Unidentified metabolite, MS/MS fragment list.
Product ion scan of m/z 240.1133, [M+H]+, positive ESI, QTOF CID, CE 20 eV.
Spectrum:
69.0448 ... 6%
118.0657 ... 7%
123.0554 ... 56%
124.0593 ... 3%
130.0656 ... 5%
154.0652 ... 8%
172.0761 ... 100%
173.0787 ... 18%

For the [M+H]+ case the neutral comes to 240.1133 - 1.0073 = 239.1060 Da.
10 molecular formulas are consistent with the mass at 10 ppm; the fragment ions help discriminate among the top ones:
C6H15ClFN7 -0.5 ppm, 85%
C14H13N3O +0.7 ppm, 89%
C6H17N5O3S +3.4 ppm, 66%
C11H14FN3O2 -4.1 ppm, 36%
C7H10FN9 +7.1 ppm, 12%
Assigned: C14H13N3O; ppm error +0.7; rings + double bonds 10.
Assign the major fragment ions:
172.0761 C11H10NO+, loss of C3H4N2
154.0652 C11H8N+, loss of C3H6N2O
123.0554 C6H7N2O+, loss of C8H7N
118.0657 C8H8N+, loss of C6H6N2O
69.0448 C3H5N2+, loss of C11H9NO
Bond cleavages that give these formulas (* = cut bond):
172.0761 *CCC(=O)Nc1cccc(C#C)c1
123.0554 *C(=O)CCn1cccn1
118.0657 *Nc1cccc(C#C)c1
69.0448 *n1cccn1
The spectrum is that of N-(3-ethynylphenyl)-3-(1H-pyrazol-1-yl)propanamide, C14H13N3O, SMILES C#Cc1cccc(NC(=O)CCn2cccn2)c1.
